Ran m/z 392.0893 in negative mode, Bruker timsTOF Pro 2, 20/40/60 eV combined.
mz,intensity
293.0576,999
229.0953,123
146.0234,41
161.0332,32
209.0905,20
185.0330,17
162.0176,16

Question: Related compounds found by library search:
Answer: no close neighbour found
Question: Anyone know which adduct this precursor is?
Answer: [M+HCOO]-
Question: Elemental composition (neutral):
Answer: C14H16F3N3O2S
Question: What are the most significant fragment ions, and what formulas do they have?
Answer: 293.0576 C11H12F3N2O2S-
Question: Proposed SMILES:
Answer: CC(C1CC1)N(CCC#N)S(=O)(=O)c1ccc(C(F)(F)F)nc1
